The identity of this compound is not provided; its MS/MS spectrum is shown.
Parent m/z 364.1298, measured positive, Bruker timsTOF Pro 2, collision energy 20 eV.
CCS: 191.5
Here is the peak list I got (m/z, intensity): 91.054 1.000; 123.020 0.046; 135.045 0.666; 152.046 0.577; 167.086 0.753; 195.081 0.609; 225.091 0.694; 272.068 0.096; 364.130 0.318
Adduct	[M+H]+
Formula	C20H17N3O4
Name	N-[(1,3-dioxaindan-5-yl)methyl]-1-benzyl-6-oxo-1,6-dihydropyridazine-3-carboxamide
Smiles	O=C(NCc1ccc2c(c1)OCO2)c1ccc(=O)n(Cc2ccccc2)n1
